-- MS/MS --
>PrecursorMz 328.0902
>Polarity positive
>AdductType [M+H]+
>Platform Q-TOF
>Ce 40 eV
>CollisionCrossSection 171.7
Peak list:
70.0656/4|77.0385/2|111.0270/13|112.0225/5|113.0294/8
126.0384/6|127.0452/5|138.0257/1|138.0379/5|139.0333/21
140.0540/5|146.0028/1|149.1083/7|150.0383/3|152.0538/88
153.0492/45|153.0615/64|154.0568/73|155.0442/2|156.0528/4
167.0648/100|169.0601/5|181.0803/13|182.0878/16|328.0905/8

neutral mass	327.0824
precursor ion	C12H18N5O2S2+
fragments	167.0648 C8H11N2S+; 154.0568 C7H10N2S+; 153.0615 C8H11NS+; 153.0492 C7H9N2S+; 152.0538 C8H10NS+
formula	C12H17N5O2S2
rdbe	7
groups	sulfonamide, thiazole
smiles	Cc1nc2c(s1)C(N(C)S(=O)(=O)c1cnn(C)n1)CCC2
name	N,2-dimethyl-N-(2-methyl-4,5,6,7-tetrahydro-1,3-benzothiazol-7-yl)-2H-1,2,3-triazole-4-sulfonamide
